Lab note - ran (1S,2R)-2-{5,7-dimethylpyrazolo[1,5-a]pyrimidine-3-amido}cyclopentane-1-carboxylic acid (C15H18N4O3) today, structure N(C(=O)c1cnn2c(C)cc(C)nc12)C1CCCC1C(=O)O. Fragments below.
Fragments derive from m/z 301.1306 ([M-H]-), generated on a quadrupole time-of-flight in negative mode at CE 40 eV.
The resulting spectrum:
dominant (>30%): 146.0728 [C8H8N3-], 189.0782 [C9H9N4O-]
intermediate (5-30%): 128.0715 [C6H10NO2-], 171.0684 [C9H7N4-]
minor (<5%): 65.0141
CCS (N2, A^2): 169.2
